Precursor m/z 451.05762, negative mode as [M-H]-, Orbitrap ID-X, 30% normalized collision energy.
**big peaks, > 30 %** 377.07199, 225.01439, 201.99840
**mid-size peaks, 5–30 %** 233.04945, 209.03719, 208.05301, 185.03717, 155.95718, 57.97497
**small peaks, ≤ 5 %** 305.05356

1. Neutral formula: C18H20N4O4S3
2. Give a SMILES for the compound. n1(C)c(SCC(=O)Nc2nc(CC(=O)OCC)cs2)nc2sc(C)c(C)c2c1=O
